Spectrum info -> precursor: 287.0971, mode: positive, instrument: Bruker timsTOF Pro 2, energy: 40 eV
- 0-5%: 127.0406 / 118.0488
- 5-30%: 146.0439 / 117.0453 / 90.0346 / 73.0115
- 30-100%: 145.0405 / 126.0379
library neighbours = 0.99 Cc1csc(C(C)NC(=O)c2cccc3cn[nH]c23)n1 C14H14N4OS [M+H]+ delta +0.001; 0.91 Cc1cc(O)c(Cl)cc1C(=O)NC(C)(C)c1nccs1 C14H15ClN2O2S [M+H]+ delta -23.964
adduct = [M+H]+
neutral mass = 286.0888
candidate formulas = C6H16ClFN8S (+2.5 ppm), C14H14N4OS (+3.5 ppm), C13H18O5S (+8.1 ppm), C11H10N8O2 (-10.0 ppm); 39 CHNOPSFCl formulas within 10 ppm
formula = C14H14N4OS
fragments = 145.0405 C8H5N2O+; 126.0379 C6H8NS+; 117.0453 C7H5N2+
smiles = Cc1cnc(C(C)NC(=O)c2cccc3cn[nH]c23)s1
